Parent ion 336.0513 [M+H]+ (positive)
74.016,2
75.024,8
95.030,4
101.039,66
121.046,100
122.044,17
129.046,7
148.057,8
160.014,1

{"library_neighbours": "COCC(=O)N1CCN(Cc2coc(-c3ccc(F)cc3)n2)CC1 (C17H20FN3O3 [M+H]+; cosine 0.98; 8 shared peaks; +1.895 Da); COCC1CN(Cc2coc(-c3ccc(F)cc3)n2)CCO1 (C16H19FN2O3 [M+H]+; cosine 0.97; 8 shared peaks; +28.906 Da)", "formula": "C16H11F2NO3S", "precursor_ion": "C16H12F2NO3S+", "name": "4-[(4-fluorobenzenesulfonyl)methyl]-2-(4-fluorophenyl)-1,3-oxazole", "smiles": "O=S(=O)(Cc1coc(-c2ccc(F)cc2)n1)c1ccc(F)cc1", "instrument": "Bruker timsTOF Pro 2", "collision_energy": "60 eV", "ccs": "171.9"}
